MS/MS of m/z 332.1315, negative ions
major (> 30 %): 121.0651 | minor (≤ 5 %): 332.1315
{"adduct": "[M-H]-", "candidate_formulas": "C11H26ClFN3O3P (+1.0 ppm), C18H23NO3S (-3.3 ppm), C18H20FNO4 (+3.4 ppm), C16H17F2N5O (-4.0 ppm), C14H25ClN3O2P (+4.5 ppm); 26 CHNOPSFCl formulas within 5 ppm", "formula": "C18H23NO3S", "precursor_ion": "C18H22NO3S-", "rdbe": "8", "smiles": "CCc1ccc(OCCS(=O)(=O)Nc2cccc(C)c2C)cc1", "instrument": "Orbitrap ID-X", "collision_energy": "30% (normalized)"}
